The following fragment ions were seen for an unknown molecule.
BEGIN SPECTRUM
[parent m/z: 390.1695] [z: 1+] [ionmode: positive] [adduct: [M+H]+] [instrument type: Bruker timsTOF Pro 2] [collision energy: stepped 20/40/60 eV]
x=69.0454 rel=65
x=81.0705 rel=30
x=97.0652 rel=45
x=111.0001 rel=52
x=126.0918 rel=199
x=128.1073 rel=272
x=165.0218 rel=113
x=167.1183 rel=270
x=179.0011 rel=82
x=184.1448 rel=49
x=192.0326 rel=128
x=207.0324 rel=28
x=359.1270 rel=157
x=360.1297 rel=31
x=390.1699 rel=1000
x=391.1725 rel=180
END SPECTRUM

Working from [M+H]+: M = 390.1695 - 1.0073 = 389.1622 Da.
Taking C19H24ClN5O2 from the 93 candidates at 10 ppm (+1.0 ppm error, RDBE 10).
Here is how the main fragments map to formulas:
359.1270 C18H20ClN4O2+, loss of methylamine (CH5N)
192.0326 C9H7ClN3+, loss of C10H18N2O2
179.0011 C8H4ClN2O+, loss of C11H21N3O
167.1183 C9H15N2O+, loss of C10H10ClN3O
165.0218 C8H6ClN2+, loss of C11H19N3O2
128.1073 C7H14NO+, loss of C12H11ClN4O
126.0918 C7H12NO+, loss of C12H13ClN4O
111.0001 C6H4Cl+, loss of C13H21N5O2
69.0454 C3H5N2+, loss of C16H20ClN3O2
Structural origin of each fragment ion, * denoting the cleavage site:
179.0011 *c1nc(-c2cccc(Cl)c2)no1
167.1183 *C(=NC)N1CCC2(CCOC2)C1
128.1073 *N1CCC2(CCOC2)C1
126.0918 *N1CCC2(CCOC2)C1
Annotation: CN=C(NCCc1nc(-c2cccc(Cl)c2)no1)N1CCC2(CCOC2)C1, C19H24ClN5O2
